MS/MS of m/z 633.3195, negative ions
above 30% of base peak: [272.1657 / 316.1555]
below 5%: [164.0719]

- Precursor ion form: [2M-H]-
- What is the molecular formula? C18H23NO4
- Label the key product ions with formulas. 316.1555 C18H22NO4-; 272.1657 C17H22NO2-
- functional_groups: carboxylic acid, amide, benzene ring, pyrrolidine
- Can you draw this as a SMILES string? CCOc1cccc(C(=O)N2CC3CCCCC3(C(=O)O)C2)c1
- Instrument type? Bruker timsTOF Pro 2
- Collision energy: 20/40/60 eV combined
- CCS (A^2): 248.1
